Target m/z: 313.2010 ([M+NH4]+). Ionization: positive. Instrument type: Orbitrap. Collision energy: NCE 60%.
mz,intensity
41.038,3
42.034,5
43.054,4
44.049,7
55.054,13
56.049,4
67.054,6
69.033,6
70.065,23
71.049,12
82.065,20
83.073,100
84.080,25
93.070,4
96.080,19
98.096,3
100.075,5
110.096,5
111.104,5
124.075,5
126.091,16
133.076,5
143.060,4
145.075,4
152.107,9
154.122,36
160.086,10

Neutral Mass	295.1685
Formula	C18H21N3O
Precursor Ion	C18H25N4O+
Fragments	160.086 C9H10N3+, 96.080 C6H10N+, 84.080 C5H10N+, 83.073 C5H9N+, 82.065 C5H8N+, 70.065 C4H8N+, 55.054 C4H7+, 44.049 C2H6N+
Smiles	CCc1[nH]ccc1C(=O)N1CCN(C2CC2)c2ccccc21
